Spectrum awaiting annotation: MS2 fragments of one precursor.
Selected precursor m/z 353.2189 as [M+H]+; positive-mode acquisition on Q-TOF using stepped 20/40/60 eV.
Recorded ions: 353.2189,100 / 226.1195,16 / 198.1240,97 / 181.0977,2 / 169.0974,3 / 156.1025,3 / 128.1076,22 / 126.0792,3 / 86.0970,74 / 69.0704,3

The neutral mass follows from [M+H]+ as 353.2189 - 1.0073 = 352.2116 Da.
Candidates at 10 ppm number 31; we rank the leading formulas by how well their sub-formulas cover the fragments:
C17H28N4O4 +1.6 ppm, 100%
C15H25FN8O -5.4 ppm, 100%
C13H24N10O2 +9.2 ppm, 100%
C10H28N10O2S -0.3 ppm, 99%
C15H27F3N4O2 +8.6 ppm, 99%
Fragment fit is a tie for C17H28N4O4 and C13H24N10O2. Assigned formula C17H28N4O4 (+1.6 ppm, RDBE 6).
Diagnostic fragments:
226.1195 C10H16N3O3+, loss of C7H13NO
198.1240 C9H16N3O2+, loss of C8H13NO2
169.0974 C8H13N2O2+, loss of C9H16N2O2
128.1076 C7H14NO+, loss of C10H15N3O3
126.0792 C6H10N2O+, loss of C11H19N2O3
86.0970 C5H12N+, loss of C12H17N3O4
69.0704 C5H9+, loss of C12H20N4O4
The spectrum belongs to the C17H28N4O4 compound CC(=O)NC(C(=O)N1CC(OCc2nnc(C(C)C)o2)C1)C(C)(C)C.
